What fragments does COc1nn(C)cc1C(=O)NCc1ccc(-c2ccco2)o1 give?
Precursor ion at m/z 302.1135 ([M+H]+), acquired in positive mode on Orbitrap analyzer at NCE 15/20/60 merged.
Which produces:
# S [above 30% of base peak]
147.044 [C9H7O2+]; 139.050 [C6H7N2O2+]; 91.054 [C7H7+]
# M [5-30%]
168.077 [C7H10N3O2+]; 95.012; 119.049 [C8H7O+]
